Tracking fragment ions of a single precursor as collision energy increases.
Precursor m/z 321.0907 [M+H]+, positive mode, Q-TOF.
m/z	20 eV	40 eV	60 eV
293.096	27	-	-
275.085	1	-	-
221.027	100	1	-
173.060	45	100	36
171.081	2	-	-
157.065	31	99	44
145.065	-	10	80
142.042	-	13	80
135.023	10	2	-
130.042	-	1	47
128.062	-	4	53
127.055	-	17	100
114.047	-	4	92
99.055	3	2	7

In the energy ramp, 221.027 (C11H9O3S+) starts as the base peak and 127.055 (C10H7+) ends as it.
formula: C15H16N2O4S
name: 4-[(4-methoxynaphthalen-1-yl)sulfonyl]piperazin-2-one
smiles: COc1ccc(S(=O)(=O)N2CCNC(=O)C2)c2ccccc12
